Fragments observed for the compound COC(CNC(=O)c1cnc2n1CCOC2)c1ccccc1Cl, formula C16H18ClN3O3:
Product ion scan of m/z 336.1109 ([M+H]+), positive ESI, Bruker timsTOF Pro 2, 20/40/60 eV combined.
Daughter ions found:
peaks <- data.frame(MZ = c(336.111, 304.086, 162.011, 151.074, 151.051, 125.071, 124.064, 121.041, 95.061, 81.046),
  intensity = c(100, 30, 2, 2, 4, 8, 15, 4, 5, 3),
  assignment = c("C16H19ClN3O3+", "C15H15ClN3O2+", "C9H5ClN+", NA, "C7H7N2O2+", "C6H9N2O+", NA, "C6H5N2O+", "C5H7N2+", "C4H5N2+"))
